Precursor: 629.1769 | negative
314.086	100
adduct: [2M-H]-
formula: C17H17NO3S
instrument: Bruker timsTOF Pro 2
collision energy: 20 eV
ccs: 247.7
